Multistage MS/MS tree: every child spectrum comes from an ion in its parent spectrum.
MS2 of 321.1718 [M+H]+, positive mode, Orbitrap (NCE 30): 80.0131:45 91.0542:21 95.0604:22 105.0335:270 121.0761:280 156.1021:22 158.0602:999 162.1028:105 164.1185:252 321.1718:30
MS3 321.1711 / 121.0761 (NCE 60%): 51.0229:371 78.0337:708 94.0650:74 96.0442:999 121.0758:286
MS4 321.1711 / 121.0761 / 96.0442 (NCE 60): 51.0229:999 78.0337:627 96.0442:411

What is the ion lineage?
C19H21N4O+, minus C12H12N2O gives C7H9N2+
Neutral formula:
C19H20N4O
Which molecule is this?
1-[(5-PHENYL-1,2-OXAZOL-4-YL)METHYL]-4-(PYRIDIN-2-YL)PIPERAZINE
SMILES:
c1ccc(-c2oncc2CN2CCN(c3ccccn3)CC2)cc1
